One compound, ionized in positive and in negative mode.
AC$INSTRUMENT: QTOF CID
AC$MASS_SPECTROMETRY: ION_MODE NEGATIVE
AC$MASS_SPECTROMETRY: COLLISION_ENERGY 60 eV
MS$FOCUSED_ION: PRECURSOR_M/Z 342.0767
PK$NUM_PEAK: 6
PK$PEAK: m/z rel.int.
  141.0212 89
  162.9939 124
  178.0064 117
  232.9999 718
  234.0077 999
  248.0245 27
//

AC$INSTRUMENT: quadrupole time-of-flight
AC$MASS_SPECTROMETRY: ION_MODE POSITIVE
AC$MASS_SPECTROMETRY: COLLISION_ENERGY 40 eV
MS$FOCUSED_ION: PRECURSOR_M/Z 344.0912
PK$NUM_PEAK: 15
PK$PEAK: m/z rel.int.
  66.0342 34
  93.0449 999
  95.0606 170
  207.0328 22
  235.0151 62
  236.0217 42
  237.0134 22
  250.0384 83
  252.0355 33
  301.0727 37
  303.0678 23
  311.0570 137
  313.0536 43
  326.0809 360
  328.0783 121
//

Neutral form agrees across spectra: 343.0840 from 342.0767 as [M-H]-; 343.0839 from 344.0912 as [M+H]+.
{"formula": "C16H14ClN5O2", "fragments": "from the [M+H]+ precursor, 326.0809 C16H13ClN5O+, 311.0570 C15H10ClN5O+, 250.0384 C11H9ClN3O2+, 95.0606 C5H7N2+, 93.0449 C5H5N2+", "smiles": "COc1ccc(Cl)cc1-c1cc(NC(=O)c2ccnc(C)n2)[nH]n1", "name": "N-[3-(5-chloro-2-methoxyphenyl)-1H-pyrazol-5-yl]-2-methylpyrimidine-4-carboxamide"}
